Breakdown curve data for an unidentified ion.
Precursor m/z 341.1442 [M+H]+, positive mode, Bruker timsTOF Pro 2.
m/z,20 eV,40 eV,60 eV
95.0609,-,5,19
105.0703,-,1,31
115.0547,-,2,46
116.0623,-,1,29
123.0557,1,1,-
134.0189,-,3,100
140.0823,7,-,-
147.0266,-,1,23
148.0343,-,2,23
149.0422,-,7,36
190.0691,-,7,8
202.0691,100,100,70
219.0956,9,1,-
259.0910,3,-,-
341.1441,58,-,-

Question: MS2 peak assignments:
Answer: 202.0691 C12H12NS+, 95.0609 C5H7N2+
Question: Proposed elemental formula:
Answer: C18H20N4OS
Question: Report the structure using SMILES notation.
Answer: Cc1ccn(CC(=O)NCCc2nc(-c3ccccc3)c(C)s2)n1
